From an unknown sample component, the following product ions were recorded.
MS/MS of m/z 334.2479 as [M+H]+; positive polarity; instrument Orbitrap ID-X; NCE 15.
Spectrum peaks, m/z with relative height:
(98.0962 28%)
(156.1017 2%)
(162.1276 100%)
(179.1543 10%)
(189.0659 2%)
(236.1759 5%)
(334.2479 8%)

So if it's [M+H]+, the molecule itself is 334.2479 - 1.0073 = 333.2406 Da.
Even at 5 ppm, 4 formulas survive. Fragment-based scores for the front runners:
C14H32ClN7 -0.4 ppm, 22%
C12H28FN9O +1.6 ppm, 29%
C19H31N3O2 -3.0 ppm, 98%
C17H30F3N3 +4.3 ppm, 26%
With C19H31N3O2, the peak at m/z 156.1017 becomes C8H14NO2+; with C12H28FN9O it stays unassigned.
Looks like C19H31N3O2 is the answer: fragments fit, -3.0 ppm, RDBE 6.
Which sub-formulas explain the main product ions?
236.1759 C13H22N3O+, loss of C6H10O
179.1543 C11H19N2+, loss of C8H13NO2
162.1276 C11H16N+, loss of C8H16N2O2
98.0962 C6H12N+, loss of C13H20N2O2
Each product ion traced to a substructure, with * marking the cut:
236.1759 *NCC(=O)N1CCCCCC1c1cccn1C
179.1543 *N1CCCCCC1c1cccn1C
162.1276 *CCCCCC(*)c1cccn1C
98.0962 *C1CCCCCN1*
Final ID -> Cn1cccc1C1CCCCCN1C(=O)CNC(=O)CC(C)(C)C | C19H31N3O2
